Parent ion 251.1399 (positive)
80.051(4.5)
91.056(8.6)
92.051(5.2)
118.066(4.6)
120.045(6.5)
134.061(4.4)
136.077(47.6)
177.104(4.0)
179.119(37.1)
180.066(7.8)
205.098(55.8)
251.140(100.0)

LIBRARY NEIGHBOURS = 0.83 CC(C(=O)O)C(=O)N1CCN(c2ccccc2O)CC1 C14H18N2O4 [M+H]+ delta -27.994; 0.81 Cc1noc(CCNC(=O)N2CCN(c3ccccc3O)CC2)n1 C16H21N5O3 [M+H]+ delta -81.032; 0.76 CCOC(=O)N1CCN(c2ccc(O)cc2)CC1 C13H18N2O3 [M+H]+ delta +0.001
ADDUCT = [M+H]+
NEUTRAL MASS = 250.1317
FORMULA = C13H18N2O3
FRAGMENTS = 205.098 C11H13N2O2+; 179.119 C10H15N2O+; 136.077 C8H10NO+
SMILES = CCOC(=O)N1CCN(c2ccccc2O)CC1
INSTRUMENT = Bruker timsTOF Pro 2
COLLISION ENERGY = stepped 20/40/60 eV
CCS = 159.2
